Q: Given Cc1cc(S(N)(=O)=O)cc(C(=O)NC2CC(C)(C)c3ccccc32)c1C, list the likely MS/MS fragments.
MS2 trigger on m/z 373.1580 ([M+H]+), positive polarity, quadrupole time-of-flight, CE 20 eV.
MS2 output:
145.1018   100 <C11H13+>, 212.0379   8 <C9H10NO3S+>, 229.0647   23, 373.1570   2 <C20H25N2O3S+>
